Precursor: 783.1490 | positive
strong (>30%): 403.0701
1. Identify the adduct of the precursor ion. [2M+Na]+
2. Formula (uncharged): C17H18Cl2N4O2
3. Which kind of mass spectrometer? Bruker timsTOF Pro 2
4. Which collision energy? 40 eV
5. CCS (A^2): 283.1
